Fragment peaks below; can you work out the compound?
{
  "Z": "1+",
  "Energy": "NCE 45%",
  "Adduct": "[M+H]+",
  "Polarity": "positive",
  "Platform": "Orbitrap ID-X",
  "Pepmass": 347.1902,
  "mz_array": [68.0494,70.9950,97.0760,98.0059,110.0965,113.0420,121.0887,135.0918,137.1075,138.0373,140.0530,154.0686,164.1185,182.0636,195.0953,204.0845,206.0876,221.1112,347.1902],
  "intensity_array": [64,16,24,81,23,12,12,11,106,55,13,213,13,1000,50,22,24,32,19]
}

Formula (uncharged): C18H26N4OS. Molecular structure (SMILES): CC(C)(C)c1nc(C)c(C(=O)N(C)Cc2cnc(C(C)C)nc2)s1.
